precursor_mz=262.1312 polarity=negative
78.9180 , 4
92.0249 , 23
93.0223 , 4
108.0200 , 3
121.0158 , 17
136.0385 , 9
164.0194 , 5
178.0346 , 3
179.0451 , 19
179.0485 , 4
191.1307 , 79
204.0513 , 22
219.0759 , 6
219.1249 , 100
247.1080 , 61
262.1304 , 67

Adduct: [M-H]-
Formula: C12H17N5O2
Fragments: 247.1080 C11H13N5O2-, 219.0759 C9H9N5O2-, 204.0513 C8H6N5O2-, 179.0451 C6H5N5O2-, 164.0194 C5H2N5O2-, 121.0158 C4HN4O-
Smiles: Cn1c(=O)[nH]c(=O)c2[nH]c(N3CCCCCC3)nc21
Instrument: Bruker timsTOF Pro 2
Collision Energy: 40 eV
Ccs: 163.9
